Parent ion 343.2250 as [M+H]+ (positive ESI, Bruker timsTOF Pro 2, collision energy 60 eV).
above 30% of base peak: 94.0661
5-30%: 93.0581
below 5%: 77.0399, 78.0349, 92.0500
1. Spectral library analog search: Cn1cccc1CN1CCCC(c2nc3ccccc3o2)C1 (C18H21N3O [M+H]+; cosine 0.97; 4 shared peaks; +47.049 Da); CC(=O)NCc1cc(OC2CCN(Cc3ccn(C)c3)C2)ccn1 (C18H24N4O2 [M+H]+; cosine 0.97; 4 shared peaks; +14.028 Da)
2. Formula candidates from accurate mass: C18H26N6O (+2.7 ppm), C23H28F2 (+5.3 ppm), C13H26F4N6 (+6.5 ppm), C15H30N6OS (-7.2 ppm), C17H33F3OS (-7.9 ppm); 25 CHNOPSFCl formulas within 10 ppm
3. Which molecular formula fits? C18H26N6O
4. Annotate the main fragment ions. 94.0661 C6H8N+, 93.0581 C6H7N+, 78.0349 C5H4N+
5. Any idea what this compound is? N,4,5-trimethyl-6-[(3R)-3-{[(1-methyl-1H-pyrrol-3-yl)methyl]amino}pyrrolidin-1-yl]pyrimidine-2-carboxamide
6. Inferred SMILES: CNC(=O)c1nc(C)c(C)c(N2CCC(NCc3ccn(C)c3)C2)n1
